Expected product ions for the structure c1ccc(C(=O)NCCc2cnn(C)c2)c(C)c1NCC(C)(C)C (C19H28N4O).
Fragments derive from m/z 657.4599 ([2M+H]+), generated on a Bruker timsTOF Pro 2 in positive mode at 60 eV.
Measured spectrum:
106.0655[2] <C7H8N+>
109.0765[4] <C6H9N2+>
134.0604[14] <C8H8NO+>
176.1439[7] <C12H18N+>
178.1596[4] <C12H20N+>
204.1388[100] <C13H18NO+>
CCS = 265.1
